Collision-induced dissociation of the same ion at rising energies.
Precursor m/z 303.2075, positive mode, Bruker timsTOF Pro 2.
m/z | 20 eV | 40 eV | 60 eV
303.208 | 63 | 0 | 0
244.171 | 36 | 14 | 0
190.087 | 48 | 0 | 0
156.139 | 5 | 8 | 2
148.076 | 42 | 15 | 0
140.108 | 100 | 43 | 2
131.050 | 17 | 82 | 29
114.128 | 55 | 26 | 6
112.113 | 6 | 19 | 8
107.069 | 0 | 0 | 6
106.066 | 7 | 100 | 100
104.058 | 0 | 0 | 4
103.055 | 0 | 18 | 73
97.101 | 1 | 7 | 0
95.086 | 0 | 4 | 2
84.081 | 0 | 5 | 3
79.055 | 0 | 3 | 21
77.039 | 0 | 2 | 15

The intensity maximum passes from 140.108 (C8H14NO+) at low energy to 106.066 (C7H8N+) at high energy.
Question: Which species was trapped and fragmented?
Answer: [M+H]+
Question: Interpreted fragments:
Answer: 244.171 C16H22NO+; 190.087 C11H12NO2+; 148.076 C9H10NO+; 140.108 C8H14NO+; 131.050 C9H7O+; 114.128 C7H16N+; 112.113 C7H14N+; 106.066 C7H8N+
Question: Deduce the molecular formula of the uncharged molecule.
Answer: C18H26N2O2
Question: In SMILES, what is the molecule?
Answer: C(C(=O)N1CCCCCCC1)C(NC(C)=O)c1ccccc1
Question: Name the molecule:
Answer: N-[3-(azocan-1-yl)-3-oxo-1-phenylpropyl]acetamide
